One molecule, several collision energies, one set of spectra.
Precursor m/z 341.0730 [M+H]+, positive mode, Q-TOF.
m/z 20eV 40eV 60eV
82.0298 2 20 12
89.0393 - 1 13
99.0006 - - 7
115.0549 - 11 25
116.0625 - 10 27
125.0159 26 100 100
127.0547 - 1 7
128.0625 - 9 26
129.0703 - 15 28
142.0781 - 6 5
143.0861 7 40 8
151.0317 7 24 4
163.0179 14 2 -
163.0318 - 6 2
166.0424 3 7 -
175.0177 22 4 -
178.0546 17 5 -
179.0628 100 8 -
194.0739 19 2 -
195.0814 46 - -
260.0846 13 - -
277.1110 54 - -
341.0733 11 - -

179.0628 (C11H12Cl+) is most intense at low collision energy but is overtaken by 125.0159 (C7H6Cl+) at high collision energy.
{"fragments": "194.0739 C11H13ClN+, 179.0628 C11H12Cl+, 151.0317 C9H8Cl+, 143.0861 C11H11+, 129.0703 C10H9+, 128.0625 C10H8+, 125.0159 C7H6Cl+, 116.0625 C9H8+", "formula": "C15H17ClN2O3S", "smiles": "O=S(=O)(Cc1ccon1)N1CCCCC1c1cccc(Cl)c1"}
